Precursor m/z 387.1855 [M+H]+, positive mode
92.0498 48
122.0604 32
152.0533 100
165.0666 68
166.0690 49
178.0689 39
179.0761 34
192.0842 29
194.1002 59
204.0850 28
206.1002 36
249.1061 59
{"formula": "C20H26N4O2S", "groups": "methoxy; urea; pyridine; piperidine; thiazole", "smiles": "COc1ccncc1CNC(=O)N1CCCC(c2nc3c(s2)CCCC3)C1", "instrument": "Bruker timsTOF Pro 2", "collision_energy": "60 eV", "ccs": "184.5"}
